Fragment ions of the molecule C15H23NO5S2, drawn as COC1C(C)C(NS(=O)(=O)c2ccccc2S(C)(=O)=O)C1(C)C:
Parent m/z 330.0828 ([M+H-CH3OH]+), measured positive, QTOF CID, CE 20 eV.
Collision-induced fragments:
(95.085,0.22) "C7H11+", (109.029,0.02), (110.096,0.14) "C7H12N+", (111.104,0.42) "C7H13N+", (112.111,0.21) "C7H14N+", (170.108,0.03), (218.979,1.00) "C7H7O4S2+", (220.974,0.10), (266.119,0.12) "C14H20NO2S+", (330.084,0.13) "C14H20NO4S2+"
